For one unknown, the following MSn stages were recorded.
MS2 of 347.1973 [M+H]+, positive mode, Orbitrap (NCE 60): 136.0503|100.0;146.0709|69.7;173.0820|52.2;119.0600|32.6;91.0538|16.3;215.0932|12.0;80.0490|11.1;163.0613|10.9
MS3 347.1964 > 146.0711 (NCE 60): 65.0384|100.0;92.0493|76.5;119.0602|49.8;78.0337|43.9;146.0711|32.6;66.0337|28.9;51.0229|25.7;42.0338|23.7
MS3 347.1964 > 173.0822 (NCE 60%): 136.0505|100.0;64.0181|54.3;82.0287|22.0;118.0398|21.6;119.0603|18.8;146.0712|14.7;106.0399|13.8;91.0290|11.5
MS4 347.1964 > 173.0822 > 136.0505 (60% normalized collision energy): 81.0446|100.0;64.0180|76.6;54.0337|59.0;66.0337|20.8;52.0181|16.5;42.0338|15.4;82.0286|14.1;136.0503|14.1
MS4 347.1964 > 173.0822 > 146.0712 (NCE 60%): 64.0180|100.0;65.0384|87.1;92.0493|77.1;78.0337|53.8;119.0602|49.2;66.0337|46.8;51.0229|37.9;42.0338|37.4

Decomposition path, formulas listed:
C20H23N6+ -(C12H15N3)-> C8H8N3+
C20H23N6+ -(C11H14N2)-> C9H9N4+ -(CHN)-> C8H8N3+
What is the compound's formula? C20H22N6. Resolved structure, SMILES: N1(c2nccn3nccc23)CC(n2c(C(C)(C)C)nc3ccccc32)C1.
